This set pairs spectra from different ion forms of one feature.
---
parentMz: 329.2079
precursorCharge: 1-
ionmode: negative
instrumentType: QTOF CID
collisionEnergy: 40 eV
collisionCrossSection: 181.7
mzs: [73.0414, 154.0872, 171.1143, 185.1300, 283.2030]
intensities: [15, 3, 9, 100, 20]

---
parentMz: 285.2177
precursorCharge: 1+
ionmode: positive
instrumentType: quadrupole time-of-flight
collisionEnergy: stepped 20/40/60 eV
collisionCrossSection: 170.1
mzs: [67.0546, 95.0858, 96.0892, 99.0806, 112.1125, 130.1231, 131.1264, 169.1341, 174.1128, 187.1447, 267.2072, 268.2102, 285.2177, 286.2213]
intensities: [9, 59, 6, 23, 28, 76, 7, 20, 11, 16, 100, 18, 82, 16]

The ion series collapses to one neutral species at 284.2097 from 329.2079 as [M+HCOO]-, 284.2104 from 285.2177 as [M+H]+.
1. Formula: C15H28N2O3
2. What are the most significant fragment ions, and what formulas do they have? from the [M+H]+ precursor, 267.2072 C15H27N2O2+; 130.1231 C7H16NO+; 112.1125 C7H14N+; 99.0806 C6H11O+; 95.0858 C7H11+
3. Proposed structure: CC(C)(C)CC(=O)NCC(=O)NC1CCCCC1CO
